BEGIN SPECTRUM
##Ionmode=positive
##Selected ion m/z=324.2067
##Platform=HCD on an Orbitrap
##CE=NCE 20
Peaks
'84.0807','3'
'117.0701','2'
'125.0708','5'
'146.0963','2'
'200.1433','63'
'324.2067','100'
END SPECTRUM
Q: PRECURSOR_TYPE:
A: [M+H]+
Q: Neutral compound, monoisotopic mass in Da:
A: 323.1998
Q: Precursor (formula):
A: C20H26N3O+
Q: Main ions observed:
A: 200.1433 C14H18N+, 125.0708 C6H9N2O+
Q: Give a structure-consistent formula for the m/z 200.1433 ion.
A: C14H18N+
Q: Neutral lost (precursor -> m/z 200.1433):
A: C6H8N2O
Q: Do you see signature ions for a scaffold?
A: 84.0807 = tetrahydropyridinium (piperidine type)
Q: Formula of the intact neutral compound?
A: C20H25N3O
Q: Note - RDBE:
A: 10
Q: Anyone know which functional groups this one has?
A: tertiary amine, benzene ring, piperidine, pyrimidine
Q: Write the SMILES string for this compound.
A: CCc1cnc(OC2CCN(C3Cc4ccccc4C3)CC2)nc1
Q: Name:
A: 2-{[1-(2,3-dihydro-1H-inden-2-yl)piperidin-4-yl]oxy}-5-ethylpyrimidine
